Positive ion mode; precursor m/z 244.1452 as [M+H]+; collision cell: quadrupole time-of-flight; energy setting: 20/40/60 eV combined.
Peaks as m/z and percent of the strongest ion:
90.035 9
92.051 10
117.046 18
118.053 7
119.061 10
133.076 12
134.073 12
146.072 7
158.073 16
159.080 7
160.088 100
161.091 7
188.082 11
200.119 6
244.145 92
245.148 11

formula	C14H17N3O
smiles	Cc1ccnc(N2CCOC(C3CC3)C2)c1C#N
